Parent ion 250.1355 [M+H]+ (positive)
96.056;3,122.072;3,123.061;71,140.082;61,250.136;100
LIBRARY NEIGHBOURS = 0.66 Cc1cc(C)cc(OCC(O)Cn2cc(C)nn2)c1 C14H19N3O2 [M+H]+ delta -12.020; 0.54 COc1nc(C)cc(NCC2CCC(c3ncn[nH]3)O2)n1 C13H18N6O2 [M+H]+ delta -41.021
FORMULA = C13H16FN3O
FRAGMENTS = 140.082 C6H10N3O+; 123.061 C8H8F+
SMILES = Cc1cccc(F)c1CNc1ccn(CCO)n1
INSTRUMENT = Bruker timsTOF Pro 2
COLLISION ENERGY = 20 eV
CCS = 152.9
